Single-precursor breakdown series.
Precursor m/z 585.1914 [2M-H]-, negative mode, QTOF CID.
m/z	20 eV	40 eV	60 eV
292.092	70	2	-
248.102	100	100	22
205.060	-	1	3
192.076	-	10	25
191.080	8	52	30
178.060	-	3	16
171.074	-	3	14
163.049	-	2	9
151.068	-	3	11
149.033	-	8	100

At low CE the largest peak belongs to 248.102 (C10H13F3N3O-); by high CE, 149.033 (C5H4F3N2-) is largest.
fragments: 292.092 C11H13F3N3O3-, 248.102 C10H13F3N3O-, 178.060 C6H7F3N3-, 149.033 C5H4F3N2-
formula: C11H14F3N3O3
smiles: CC(C(=O)O)C(=O)N(C)Cc1cn(C)nc1C(F)(F)F
